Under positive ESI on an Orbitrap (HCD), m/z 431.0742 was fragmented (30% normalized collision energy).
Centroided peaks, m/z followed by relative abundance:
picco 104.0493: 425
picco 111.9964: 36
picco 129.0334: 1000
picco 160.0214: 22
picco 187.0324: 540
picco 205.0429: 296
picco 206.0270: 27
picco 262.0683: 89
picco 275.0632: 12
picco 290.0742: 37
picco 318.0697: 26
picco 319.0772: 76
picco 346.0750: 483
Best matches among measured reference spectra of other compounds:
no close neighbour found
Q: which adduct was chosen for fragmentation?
[M+H]+
Possible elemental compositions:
C21H14N6OS2 (-0.3 ppm), C19H18Cl2F2N2O3 (+1.6 ppm), C15H16ClF5N4OS (+3.7 ppm); 169 CHNOPSFCl formulas within 5 ppm
Proposed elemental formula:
C21H14N6OS2
Can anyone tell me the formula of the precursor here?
C21H15N6OS2+
Fragment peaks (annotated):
346.0750 C18H12N5OS+, 290.0742 C17H12N3S+, 111.9964 C3H2N3S+
Which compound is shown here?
BTSA1
SMILES:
O=c1c(N=Nc2nccs2)c(-c2ccccc2)[nH]n1-c1nc(-c2ccccc2)cs1
